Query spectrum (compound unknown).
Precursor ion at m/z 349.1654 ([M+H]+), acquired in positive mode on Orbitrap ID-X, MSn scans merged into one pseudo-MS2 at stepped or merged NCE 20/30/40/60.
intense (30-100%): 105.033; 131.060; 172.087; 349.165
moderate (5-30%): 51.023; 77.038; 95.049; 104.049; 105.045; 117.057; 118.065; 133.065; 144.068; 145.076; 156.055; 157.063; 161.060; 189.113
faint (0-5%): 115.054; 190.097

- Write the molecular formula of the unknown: C20H20N4O2
- Report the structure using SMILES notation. Cn1cc(-c2ncccc2CNC(=O)CCC(=O)c2ccccc2)cn1
